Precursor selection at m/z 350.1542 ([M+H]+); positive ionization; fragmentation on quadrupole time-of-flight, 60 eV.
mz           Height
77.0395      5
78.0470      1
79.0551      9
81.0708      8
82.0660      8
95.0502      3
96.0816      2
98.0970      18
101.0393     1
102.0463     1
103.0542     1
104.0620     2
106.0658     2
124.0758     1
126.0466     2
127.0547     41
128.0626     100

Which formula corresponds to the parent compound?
C17H23N3O3S
In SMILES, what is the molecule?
C#CCC(NC(=O)N1CCC(CS(N)(=O)=O)CC1)c1ccccc1
